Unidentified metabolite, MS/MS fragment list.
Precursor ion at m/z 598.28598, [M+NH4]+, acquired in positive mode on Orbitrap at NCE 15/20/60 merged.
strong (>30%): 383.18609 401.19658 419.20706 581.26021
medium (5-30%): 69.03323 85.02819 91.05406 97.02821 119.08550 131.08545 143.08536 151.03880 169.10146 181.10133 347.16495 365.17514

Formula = C29H40O12
Class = Lipids and lipid-like molecules > Steroids and steroid derivatives > Steroidal glycosides
Smiles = CC12CCC3C(CCC4(OC5OC(CO)C(O)C(O)C5O)C5OC5CCC34O)C1(O)CC(O)C2c1ccc(=O)oc1
